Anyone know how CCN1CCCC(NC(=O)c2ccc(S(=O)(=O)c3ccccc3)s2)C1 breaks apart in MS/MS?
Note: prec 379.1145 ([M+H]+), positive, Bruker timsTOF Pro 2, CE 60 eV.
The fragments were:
strong (>30%): 112.1129 [C7H14N+] 84.0814 [C5H10N+] 125.0064 [C6H5OS+] 97.0113 [C5H5S+]
medium (5-30%): 250.9840 [C11H7O3S2+] 82.0656 [C5H8N+] 110.0972 [C7H12N+] 77.0391 [C6H5+]
weak (<5%): 237.0050
